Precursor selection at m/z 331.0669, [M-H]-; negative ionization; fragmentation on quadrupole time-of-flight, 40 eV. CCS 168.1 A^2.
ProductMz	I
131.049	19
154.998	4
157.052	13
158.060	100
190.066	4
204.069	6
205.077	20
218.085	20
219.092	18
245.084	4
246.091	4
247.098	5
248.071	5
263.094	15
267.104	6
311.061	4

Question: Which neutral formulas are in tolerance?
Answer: C15H13FN4O2S (-0.4 ppm), C14H18ClFN2O2S (-6.0 ppm), C12H17N2O7P (-9.5 ppm); 87 CHNOPSFCl formulas within 10 ppm
Question: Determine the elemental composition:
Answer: C15H13FN4O2S
Question: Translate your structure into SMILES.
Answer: n1nc[nH]c1-c1cccc(NS(=O)(=O)c2cccc(C)c2F)c1
